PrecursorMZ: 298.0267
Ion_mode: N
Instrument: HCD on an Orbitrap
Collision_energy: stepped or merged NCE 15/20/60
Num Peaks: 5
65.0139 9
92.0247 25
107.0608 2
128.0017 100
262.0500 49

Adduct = [M+Cl]-
Formula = C11H10ClN5O
Groups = urea, pyridine, aryl chloride
Smiles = c1(NC(=O)Nc2cncc(Cl)n2)ccc(C)nc1
